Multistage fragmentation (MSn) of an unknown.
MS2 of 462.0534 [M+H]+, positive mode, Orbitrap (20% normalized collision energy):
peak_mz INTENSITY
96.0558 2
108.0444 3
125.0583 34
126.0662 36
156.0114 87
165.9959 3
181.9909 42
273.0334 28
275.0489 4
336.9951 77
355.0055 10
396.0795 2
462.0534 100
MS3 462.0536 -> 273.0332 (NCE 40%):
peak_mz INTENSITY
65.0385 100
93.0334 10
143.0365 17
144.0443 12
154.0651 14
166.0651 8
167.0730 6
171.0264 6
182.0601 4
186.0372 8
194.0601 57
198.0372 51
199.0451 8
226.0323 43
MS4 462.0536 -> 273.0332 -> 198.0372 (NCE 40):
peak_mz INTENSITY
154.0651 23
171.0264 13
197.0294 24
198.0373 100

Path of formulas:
C18H16N5O6S2+ -(C5H7N3O3S)-> C13H9N2O3S+ -(CHNO3)-> C12H8NS+
Which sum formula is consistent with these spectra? C18H15N5O6S2
Give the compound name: Necrosulfonamide
Candidate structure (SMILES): COc1nccnc1NS(=O)(=O)c1ccc(NC(=O)C=Cc2ccc([N+](=O)[O-])s2)cc1
